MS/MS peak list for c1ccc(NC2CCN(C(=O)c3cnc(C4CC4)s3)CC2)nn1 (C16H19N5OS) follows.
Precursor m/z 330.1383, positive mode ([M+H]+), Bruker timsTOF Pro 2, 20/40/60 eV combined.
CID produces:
80.050 = 5.8
96.056 = 8.7
97.011 = 16.0
124.022 = 100.0
152.017 = 94.0
154.014 = 6.0
205.109 = 21.6
208.145 = 7.7
235.091 = 10.3
247.066 = 2.9
330.139 = 95.5
CCS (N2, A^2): 177.5
